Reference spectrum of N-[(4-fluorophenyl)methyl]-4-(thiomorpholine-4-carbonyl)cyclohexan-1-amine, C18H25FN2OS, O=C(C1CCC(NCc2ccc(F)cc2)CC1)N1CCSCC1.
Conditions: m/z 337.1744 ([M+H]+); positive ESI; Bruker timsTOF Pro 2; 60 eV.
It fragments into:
# +++, 30-100%
109.0456
# ++, 5-30%
83.0303, 81.0709, 104.0539, 79.0552
# +, 0-5%
76.0227
Collision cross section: 183.1
